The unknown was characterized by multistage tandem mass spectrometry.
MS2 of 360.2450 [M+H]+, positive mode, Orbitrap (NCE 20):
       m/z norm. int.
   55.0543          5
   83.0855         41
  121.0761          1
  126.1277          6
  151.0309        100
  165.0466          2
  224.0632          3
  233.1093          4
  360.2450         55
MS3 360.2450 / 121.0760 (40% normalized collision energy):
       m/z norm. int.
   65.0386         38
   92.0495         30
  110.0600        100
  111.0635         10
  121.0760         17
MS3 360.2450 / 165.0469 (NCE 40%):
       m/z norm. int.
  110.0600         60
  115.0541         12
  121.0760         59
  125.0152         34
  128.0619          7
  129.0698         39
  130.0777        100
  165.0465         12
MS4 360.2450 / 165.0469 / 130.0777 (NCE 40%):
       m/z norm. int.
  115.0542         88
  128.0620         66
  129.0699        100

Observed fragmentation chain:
C23H35ClN+, minus C13H25N gives C10H10Cl+, minus Cl gives C10H10+
FORMULA	C23H34ClN
SMILES	CCN(CC=Cc1ccc(C2CCCCC2)c(Cl)c1)C1CCCCC1
